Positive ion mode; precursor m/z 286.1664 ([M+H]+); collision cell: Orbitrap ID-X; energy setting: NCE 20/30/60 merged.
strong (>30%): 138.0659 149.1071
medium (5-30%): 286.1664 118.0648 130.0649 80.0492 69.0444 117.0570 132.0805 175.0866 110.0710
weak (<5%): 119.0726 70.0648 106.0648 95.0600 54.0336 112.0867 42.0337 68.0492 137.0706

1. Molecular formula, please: C15H19N5O
2. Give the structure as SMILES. Cc1cc(NC(=O)N2CCCC2c2cccnc2)n(C)n1
